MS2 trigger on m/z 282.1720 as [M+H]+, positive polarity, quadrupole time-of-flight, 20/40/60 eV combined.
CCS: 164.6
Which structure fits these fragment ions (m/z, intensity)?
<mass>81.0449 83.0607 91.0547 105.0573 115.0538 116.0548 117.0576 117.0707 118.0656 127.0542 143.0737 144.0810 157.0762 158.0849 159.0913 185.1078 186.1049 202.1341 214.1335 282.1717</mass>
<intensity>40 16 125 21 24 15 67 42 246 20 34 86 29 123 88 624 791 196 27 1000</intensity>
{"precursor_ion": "C16H20N5+", "fragments": "202.1341 C12H16N3+, 185.1078 C12H13N2+, 159.0913 C10H11N2+, 158.0849 C10H10N2+, 118.0656 C8H8N+, 117.0707 C9H9+, 117.0576 C8H7N+, 91.0547 C7H7+", "diagnostic_ions": "91.0547 = benzyl/tropylium", "formula": "C16H19N5", "smiles": "Cc1nccn1-c1ccc(C(C)NCc2cc[nH]n2)cc1"}
